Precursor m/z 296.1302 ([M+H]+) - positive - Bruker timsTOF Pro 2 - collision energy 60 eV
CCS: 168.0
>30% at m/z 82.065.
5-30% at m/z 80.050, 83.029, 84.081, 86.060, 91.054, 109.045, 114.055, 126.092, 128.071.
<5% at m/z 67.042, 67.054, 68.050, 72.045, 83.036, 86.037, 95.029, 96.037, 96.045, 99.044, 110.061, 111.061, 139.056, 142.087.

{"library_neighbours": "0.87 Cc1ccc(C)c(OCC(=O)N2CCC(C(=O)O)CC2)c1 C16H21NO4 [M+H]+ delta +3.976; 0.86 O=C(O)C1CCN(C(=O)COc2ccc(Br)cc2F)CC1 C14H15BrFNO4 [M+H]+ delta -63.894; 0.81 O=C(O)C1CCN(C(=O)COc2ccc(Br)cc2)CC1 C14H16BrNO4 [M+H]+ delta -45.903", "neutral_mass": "295.1220", "candidate_formulas": "C8H18FN7O2S (+0.9 ppm), C15H18FNO4 (+3.2 ppm), C18H17NO3 (+7.0 ppm), C13H18ClN5O (+9.9 ppm); 26 CHNOPSFCl formulas within 10 ppm", "formula": "C15H18FNO4", "rdbe": "7", "smiles": "Cc1ccc(F)c(OCC(=O)N2CCC(C(=O)O)CC2)c1"}
